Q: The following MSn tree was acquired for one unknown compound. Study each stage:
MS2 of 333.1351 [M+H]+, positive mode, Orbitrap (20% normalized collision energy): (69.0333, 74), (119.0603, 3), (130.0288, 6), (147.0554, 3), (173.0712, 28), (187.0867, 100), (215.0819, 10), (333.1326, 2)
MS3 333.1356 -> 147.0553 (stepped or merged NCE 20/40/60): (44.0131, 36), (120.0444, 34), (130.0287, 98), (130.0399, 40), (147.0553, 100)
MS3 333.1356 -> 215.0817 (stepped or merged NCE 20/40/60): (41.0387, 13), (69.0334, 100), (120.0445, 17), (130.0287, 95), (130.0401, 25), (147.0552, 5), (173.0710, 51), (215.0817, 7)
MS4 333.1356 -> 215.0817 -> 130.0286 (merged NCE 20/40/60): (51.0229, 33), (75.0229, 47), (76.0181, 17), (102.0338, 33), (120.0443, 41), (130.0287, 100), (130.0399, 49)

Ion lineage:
C19H17N4O2+ -(C11H10N2O)-> C8H7N2O+
C19H17N4O2+ -(C7H6N2)-> C12H11N2O2+ -(C4H7NO)-> C8H4NO+
Q: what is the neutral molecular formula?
C19H16N4O2
Connectivity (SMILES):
CC(Cc1nc(-c2ccccc2)no1)NC(=O)c1cccc(C#N)c1
